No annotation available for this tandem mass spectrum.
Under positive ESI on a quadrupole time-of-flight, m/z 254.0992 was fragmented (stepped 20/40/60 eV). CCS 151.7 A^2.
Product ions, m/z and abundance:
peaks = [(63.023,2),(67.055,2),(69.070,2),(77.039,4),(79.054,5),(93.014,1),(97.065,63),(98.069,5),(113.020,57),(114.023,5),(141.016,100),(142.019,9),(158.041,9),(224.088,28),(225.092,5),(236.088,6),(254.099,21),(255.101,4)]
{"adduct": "[M+H-H2O]+", "precursor_ion": "C13H14F2NO2+", "fragments": "141.016 C7H3F2O+, 113.020 C6H3F2+, 97.065 C6H9O+", "formula": "C13H15F2NO3", "rdbe": "6", "groups": "amide, alcohol, benzene ring, aryl fluoride", "name": "2,5-difluoro-N-[(4-hydroxyoxan-4-yl)methyl]benzamide", "smiles": "O=C(NCC1(O)CCOCC1)c1cc(F)ccc1F"}
